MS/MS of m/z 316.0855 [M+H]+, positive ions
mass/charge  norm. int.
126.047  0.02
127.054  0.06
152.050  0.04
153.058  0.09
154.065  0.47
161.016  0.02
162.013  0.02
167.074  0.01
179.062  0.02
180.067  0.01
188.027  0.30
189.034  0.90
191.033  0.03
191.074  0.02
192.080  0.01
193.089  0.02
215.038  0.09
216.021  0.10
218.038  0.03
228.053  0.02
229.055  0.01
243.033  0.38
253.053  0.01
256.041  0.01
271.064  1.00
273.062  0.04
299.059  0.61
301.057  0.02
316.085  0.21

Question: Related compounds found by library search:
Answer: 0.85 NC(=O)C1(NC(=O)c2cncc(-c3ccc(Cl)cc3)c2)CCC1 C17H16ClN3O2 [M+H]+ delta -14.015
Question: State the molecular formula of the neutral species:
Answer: C16H14ClN3O2
Question: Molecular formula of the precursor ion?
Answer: C16H15ClN3O2+
Question: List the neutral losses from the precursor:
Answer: H3N (ammonia) to 299.059; CH3NO (formamide (or NH3 + CO)) to 271.064
Question: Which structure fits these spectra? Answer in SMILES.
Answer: NC(=O)C1(NC(=O)c2cncc(-c3ccc(Cl)cc3)c2)CC1
Question: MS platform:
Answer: Bruker timsTOF Pro 2
Question: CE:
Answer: 20/40/60 eV combined
